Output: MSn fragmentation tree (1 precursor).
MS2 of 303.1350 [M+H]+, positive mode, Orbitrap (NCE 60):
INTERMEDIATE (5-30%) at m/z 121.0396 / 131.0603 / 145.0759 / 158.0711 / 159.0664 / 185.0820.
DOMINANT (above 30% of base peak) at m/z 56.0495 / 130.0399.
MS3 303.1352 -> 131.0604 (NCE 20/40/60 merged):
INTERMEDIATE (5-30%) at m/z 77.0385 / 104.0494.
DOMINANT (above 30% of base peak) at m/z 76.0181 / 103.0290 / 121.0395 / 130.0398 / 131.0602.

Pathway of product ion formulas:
C17H15N6+ -(C9H8N4)-> C8H7N2+
FORMULA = C17H14N6
SMILES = c1ccc2c(c1)ncn2C1CN(c2ncnc3cnccc23)C1
